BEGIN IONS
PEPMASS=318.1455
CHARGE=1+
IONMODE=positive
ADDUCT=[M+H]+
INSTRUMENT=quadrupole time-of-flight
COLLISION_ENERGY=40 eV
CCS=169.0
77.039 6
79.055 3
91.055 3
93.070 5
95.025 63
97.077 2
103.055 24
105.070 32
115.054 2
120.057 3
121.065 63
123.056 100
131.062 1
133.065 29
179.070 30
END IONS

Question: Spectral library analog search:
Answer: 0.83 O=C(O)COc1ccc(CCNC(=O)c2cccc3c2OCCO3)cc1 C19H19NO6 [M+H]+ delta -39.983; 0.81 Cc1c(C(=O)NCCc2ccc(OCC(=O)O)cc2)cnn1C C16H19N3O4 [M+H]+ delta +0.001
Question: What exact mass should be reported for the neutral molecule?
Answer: 317.1376
Question: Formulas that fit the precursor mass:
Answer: C10H25Cl2N5O2 (-1.0 ppm), C16H19N3O4 (+2.1 ppm), C13H26ClF2NOS (-3.0 ppm), C16H20ClN5 (-7.9 ppm); 41 CHNOPSFCl formulas within 10 ppm
Question: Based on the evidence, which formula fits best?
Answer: C16H19N3O4
Question: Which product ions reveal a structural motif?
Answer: 91.055 = benzyl/tropylium; 77.039 = phenyl
Question: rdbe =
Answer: 9
Question: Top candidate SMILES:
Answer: CCn1cc(C(=O)NCCc2ccc(OCC(=O)O)cc2)cn1
